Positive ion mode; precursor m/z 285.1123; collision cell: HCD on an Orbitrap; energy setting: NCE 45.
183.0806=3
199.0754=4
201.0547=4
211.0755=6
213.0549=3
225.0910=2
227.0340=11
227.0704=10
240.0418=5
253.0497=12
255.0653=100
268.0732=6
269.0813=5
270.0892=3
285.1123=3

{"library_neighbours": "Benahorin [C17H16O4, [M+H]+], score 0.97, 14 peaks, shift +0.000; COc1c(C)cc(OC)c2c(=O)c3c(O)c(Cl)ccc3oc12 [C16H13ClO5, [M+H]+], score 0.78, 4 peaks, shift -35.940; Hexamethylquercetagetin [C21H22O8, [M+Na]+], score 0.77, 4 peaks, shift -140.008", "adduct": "[M+H]+", "formula": "C17H16O4", "class": "Phenylpropanoids and polyketides > Coumarins and derivatives > Furanocoumarins", "smiles": "C=CC(C)(C)c1c2occc2c(OC)c2ccc(=O)oc12", "name": "Furopinnarin"}
